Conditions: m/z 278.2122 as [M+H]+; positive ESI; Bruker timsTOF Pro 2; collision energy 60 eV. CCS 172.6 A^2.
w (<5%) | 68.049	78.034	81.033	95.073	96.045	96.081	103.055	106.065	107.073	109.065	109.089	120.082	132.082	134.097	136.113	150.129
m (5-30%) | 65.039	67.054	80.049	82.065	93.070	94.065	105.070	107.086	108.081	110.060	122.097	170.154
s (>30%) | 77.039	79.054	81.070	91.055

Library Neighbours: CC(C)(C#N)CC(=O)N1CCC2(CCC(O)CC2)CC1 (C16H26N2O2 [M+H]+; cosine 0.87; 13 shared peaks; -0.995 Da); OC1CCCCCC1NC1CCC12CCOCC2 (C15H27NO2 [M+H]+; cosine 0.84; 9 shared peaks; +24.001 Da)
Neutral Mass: 277.2042
Formula: C17H27NO2
Smiles: O=C(C1CC1C1CC1)N1CCC2(CCC(O)CC2)CC1
